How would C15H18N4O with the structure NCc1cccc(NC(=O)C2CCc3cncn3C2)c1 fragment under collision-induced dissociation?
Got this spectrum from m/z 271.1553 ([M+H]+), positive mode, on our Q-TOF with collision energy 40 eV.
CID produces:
254.130 100 [C15H16N3O+] | 119.061 54 [C7H7N2+] | 121.077 50 [C7H9N2+] | 92.051 44 [C6H6N+] | 182.098 36 | 106.066 31 [C7H8N+] | 135.093 29 [C8H11N2+] | 226.134 26 [C14H16N3+]
